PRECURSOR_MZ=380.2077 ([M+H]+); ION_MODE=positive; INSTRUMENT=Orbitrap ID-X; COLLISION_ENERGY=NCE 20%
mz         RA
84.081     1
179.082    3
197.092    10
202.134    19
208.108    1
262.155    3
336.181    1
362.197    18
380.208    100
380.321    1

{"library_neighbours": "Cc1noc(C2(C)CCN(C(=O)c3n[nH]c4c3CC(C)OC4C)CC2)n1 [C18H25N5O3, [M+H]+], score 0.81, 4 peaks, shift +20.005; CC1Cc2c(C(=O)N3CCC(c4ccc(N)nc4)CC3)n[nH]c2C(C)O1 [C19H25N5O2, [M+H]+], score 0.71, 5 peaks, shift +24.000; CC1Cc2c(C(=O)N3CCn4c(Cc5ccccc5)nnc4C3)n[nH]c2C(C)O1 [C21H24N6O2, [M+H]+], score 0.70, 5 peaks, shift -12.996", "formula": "C21H25N5O2", "fragments": "362.197 C21H24N5O+; 262.155 C14H20N3O2+; 202.134 C12H16N3+", "neutral_losses": "H2O (water) to 362.197", "smiles": "c12cccnc1[nH]cc2C1CCN(C(=O)c2n[nH]c3c2CC(C)OC3C)CC1"}
